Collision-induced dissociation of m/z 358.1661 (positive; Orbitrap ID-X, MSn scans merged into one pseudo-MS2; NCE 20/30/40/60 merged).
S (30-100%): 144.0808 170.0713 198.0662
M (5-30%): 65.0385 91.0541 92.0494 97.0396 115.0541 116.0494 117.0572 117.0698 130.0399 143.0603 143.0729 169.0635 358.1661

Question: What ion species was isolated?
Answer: [M+H]+
Question: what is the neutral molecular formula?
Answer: C21H19N5O
Question: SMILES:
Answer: O=C(NCCc1c[nH]c2ccccc12)c1cccc(Nc2ncccn2)c1
